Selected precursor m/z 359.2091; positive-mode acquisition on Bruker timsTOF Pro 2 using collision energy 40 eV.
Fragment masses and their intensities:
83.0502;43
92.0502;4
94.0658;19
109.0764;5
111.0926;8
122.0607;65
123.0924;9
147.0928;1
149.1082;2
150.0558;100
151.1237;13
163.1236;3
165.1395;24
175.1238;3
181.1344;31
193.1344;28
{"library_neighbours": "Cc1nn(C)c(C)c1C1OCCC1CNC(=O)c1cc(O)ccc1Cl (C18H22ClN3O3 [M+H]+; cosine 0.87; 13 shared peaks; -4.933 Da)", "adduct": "[M+H]+", "candidate_formulas": "C12H32ClN6O2P (+1.5 ppm), C10H28FN8O3P (+3.4 ppm), C19H26N4O3 (+3.7 ppm), C14H32FN2O5P (-4.1 ppm); 43 CHNOPSFCl formulas within 10 ppm", "formula": "C19H26N4O3", "precursor_ion": "C19H27N4O3+", "fragments": "193.1344 C11H17N2O+; 181.1344 C10H17N2O+; 165.1395 C10H17N2+; 151.1237 C9H15N2+; 150.0558 C8H8NO2+; 122.0607 C7H8NO+; 94.0658 C6H8N+; 83.0502 C5H7O+", "smiles": "Cc1ccn(CC(=O)NCC2CCOC2c2c(C)nn(C)c2C)c(=O)c1"}
